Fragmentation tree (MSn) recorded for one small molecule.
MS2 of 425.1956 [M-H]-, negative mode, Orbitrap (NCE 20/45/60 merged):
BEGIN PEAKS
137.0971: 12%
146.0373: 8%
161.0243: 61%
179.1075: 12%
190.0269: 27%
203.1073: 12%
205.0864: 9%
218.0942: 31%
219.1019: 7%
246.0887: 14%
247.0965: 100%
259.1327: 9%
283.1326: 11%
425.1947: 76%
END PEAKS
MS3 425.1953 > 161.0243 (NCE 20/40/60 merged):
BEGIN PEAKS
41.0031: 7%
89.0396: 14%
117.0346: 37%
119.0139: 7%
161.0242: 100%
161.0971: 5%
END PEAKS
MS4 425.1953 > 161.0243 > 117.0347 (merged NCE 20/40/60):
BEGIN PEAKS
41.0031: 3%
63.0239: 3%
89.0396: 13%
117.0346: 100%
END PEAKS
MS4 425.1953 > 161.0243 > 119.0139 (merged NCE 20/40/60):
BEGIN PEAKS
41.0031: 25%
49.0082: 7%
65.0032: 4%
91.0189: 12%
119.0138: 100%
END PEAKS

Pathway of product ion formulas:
C25H29O6- -(C16H24O3)-> C9H5O3- -(CO2)-> C8H5O-
C25H29O6- -(C16H24O3)-> C9H5O3- -(C2H2O)-> C7H3O2-
formula: C25H30O6
class: Phenylpropanoids and polyketides / Isocoumarins and derivatives
smiles: CCCCCc1cc2cc(O)cc(Oc3c(O)cc(O)cc3CCCCC)c2c(=O)o1
